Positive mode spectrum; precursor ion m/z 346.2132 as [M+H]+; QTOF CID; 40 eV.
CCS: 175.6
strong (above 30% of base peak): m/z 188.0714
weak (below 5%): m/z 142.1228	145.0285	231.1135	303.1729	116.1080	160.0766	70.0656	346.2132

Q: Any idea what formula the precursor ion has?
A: C19H28N3O3+
Q: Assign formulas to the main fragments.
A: 231.1135 C13H15N2O2+; 188.0714 C11H10NO2+; 145.0285 C9H5O2+; 142.1228 C8H16NO+
Q: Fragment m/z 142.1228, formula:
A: C8H16NO+
Q: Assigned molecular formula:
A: C19H27N3O3
Q: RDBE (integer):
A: 8
Q: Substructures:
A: amide; lactam; tertiary amine; benzene ring; morpholine
Q: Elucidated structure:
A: CN1CC(C(=O)NCCN2CCOCC2(C)C)c2ccccc2C1=O
Q: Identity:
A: N-[2-(3,3-dimethylmorpholin-4-yl)ethyl]-2-methyl-1-oxo-1,2,3,4-tetrahydroisoquinoline-4-carboxamide
